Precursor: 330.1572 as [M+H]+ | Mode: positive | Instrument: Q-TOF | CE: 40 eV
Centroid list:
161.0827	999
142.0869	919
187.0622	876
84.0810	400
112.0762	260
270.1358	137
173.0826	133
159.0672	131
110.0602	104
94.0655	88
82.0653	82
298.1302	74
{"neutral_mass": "329.1488", "precursor_ion": "C16H20N5O3+", "fragments": "187.0622 C9H7N4O+, 161.0827 C8H9N4+, 142.0869 C7H12NO2+", "diagnostic_ions": "84.0810 = tetrahydropyridinium (piperidine type)", "formula": "C16H19N5O3", "rdbe": "10", "groups": "amide; methoxy; carbamate; benzene ring; piperidine", "smiles": "COC(=O)N1CCCC(C(=O)Nc2cccc(-n3cnnc3)c2)C1"}
